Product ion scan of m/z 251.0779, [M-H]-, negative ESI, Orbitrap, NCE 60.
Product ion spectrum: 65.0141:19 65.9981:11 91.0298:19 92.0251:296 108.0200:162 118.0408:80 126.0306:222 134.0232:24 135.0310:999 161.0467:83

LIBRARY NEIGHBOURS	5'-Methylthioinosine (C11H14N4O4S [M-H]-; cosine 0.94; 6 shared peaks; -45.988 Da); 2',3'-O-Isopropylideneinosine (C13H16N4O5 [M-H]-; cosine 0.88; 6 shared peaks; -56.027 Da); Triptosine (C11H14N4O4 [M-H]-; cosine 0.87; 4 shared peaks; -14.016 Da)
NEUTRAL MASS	252.0859
FORMULA	C10H12N4O4
NP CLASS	Carbohydrates / Nucleosides
SMILES	O=c1nc[nH]c2c1ncn2C1CC(O)C(CO)O1
NAME	2'-Deoxyinosine
REPORTED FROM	Homo sapiens
